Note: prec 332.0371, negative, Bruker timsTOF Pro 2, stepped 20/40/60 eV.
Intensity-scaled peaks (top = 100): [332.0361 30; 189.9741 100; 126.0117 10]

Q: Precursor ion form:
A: [M-H]-
Q: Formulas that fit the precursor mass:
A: C13H16ClNO5S (+1.8 ppm), C11H7N7O6 (-4.2 ppm), C13H10F3NO6 (-4.9 ppm), C14H11N3O5S (+7.3 ppm), C12H13FNO7P (+9.0 ppm); 91 CHNOPSFCl formulas within 10 ppm
Q: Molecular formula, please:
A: C13H16ClNO5S
Q: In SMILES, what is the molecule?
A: c1c(Cl)cccc1S(=O)(=O)NCC1(C(=O)O)CCOCC1
